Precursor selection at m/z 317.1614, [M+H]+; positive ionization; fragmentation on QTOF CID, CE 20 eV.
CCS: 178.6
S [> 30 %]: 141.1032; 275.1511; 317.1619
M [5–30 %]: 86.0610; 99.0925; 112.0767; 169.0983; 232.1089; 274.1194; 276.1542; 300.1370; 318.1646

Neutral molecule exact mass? 316.1535
Assigned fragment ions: 275.1511 C14H19N4O2+; 232.1089 C12H14N3O2+; 141.1032 C7H13N2O+; 112.0767 C6H10NO+; 99.0925 C5H11N2+
Mass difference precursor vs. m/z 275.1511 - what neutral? C2H2O
Best-fit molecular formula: C16H20N4O3
functional_groups: amide, lactam, tertiary amine, benzene ring
State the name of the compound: 4-[2-(7-methyl-5-oxo-1,4-diazepan-1-yl)acetyl]-1,2,3,4-tetrahydroquinoxalin-2-one
Q: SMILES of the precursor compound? c12ccccc1NC(=O)CN2C(=O)CN1CCNC(=O)CC1C
